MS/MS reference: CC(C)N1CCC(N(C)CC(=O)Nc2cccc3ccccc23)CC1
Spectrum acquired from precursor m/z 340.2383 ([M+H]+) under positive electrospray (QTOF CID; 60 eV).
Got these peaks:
67.0540:6[C5H7+] 69.0570:3[C4H7N+] 82.0647:8[C5H8N+] 84.0807:100[C5H10N+] 98.0968:5[C6H12N+] 126.1279:63[C8H16N+]
CCS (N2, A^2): 183.5
